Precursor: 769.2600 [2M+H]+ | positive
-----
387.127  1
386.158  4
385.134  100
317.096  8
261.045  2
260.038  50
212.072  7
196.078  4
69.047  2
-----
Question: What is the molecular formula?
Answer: C19H20N4O3S
Question: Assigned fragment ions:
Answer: 317.096 C16H17N2O3S+; 260.038 C13H10NO3S+
Question: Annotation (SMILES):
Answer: CCN1C(=O)c2cccc3c(S(=O)(=O)NCCCn4ccnc4)ccc1c23
Question: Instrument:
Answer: Bruker timsTOF Pro 2
Question: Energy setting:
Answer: 60 eV
Question: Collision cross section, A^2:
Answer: 264.8
